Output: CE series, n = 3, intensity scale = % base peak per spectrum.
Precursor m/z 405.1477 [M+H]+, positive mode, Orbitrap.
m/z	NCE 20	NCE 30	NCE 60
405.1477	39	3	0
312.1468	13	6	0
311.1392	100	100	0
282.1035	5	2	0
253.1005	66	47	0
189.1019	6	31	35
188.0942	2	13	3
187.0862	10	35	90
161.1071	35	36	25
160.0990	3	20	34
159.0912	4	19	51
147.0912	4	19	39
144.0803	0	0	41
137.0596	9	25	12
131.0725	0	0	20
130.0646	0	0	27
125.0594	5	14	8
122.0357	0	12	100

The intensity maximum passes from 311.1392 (C18H19N2O3+) at low energy to 122.0357 (C7H6O2+) at high energy.
Neutral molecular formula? C20H24N2O5S. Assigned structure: CCS(=O)(=O)N1CCCc2cc(NC(=O)COc3ccccc3OC)ccc21.
